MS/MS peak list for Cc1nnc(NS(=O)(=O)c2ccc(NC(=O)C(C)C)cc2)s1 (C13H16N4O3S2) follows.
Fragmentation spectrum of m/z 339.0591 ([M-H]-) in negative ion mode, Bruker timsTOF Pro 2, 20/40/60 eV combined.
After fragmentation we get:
92.0511(3)
103.9689(4)
113.0058(11)
118.0301(6)
131.0492(6)
161.0847(20)
162.0922(18)
195.0113(11)
226.0542(6)
258.0257(3)
266.0604(79)
339.0593(100)
CCS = 182.5
